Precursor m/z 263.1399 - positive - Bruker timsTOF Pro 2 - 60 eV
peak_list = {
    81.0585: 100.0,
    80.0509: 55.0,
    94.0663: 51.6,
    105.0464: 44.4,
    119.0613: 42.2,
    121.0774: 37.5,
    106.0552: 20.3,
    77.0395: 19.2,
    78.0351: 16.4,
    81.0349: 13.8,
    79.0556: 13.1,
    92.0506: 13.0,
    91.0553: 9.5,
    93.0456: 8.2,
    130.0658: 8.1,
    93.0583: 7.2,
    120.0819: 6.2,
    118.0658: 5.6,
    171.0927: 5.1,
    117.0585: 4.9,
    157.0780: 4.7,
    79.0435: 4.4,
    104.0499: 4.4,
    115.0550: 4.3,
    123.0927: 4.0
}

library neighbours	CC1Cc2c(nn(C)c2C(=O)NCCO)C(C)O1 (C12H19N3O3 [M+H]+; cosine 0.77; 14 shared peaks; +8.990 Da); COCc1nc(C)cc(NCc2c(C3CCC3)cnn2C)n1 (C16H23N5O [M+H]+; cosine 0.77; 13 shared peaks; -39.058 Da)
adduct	[M+H]+
formula	C14H18N2O3
fragments	94.0663 C6H8N+, 81.0585 C5H7N+, 80.0509 C5H6N+
smiles	O=C(O)c1cccc(N2CCCC3(CCOC3)C2)n1
